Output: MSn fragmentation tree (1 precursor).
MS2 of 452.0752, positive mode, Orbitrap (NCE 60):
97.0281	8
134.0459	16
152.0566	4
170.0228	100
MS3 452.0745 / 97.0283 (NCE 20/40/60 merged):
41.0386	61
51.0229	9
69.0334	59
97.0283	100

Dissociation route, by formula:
C13H19ClN7O7S+, minus C8H14ClN7O5S gives C5H5O2+
{"adduct": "[M+H]+", "formula": "C13H18ClN7O7S", "class": "Purine nucleosides", "name": "Ascamycin", "smiles": "CC(N)C(=O)NS(=O)(=O)OCC1OC(n2cnc3c(N)nc(Cl)nc32)C(O)C1O"}
